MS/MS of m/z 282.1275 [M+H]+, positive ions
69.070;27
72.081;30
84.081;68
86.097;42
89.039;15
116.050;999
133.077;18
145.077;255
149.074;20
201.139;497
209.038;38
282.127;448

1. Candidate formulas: C13H19N3O2S (+1.5 ppm), C10H20FN3O3S (-2.6 ppm), C12H24ClNO2S (-5.0 ppm), C10H18ClF2N5 (-5.9 ppm), C14H20NO3P (+7.6 ppm); 20 CHNOPSFCl formulas within 10 ppm
2. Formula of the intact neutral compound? C13H19N3O2S
3. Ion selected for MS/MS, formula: C13H20N3O2S+
4. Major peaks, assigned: 116.050 C8H6N+, 86.097 C5H12N+, 84.081 C5H10N+
5. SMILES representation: CCCC(N)CNS(=O)(=O)Cc1cccc(C#N)c1
6. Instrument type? Bruker timsTOF Pro 2
7. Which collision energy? 20 eV
8. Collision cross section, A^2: 169.5
